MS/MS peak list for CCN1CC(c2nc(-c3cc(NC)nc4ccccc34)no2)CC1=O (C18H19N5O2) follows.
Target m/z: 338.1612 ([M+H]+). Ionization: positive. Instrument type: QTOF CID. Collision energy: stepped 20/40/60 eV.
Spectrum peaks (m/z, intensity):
Major, >30% at m/z 338.163 [C18H20N5O2+] / 200.083.
Moderate, 5-30% at m/z 184.086 / 199.099 [C11H11N4+] / 141.046 [C9H5N2+] / 185.068.
Minor, <5% at m/z 169.064 / 157.068 / 253.109 [C14H13N4O+].
CCS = 187.7
